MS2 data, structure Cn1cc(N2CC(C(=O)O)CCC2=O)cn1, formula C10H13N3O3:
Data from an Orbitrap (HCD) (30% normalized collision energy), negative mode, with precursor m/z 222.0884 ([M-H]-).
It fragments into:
81.034/41, 95.025/26, 96.057/290, 107.012/51, 122.036/46, 178.098/999, 222.088/35
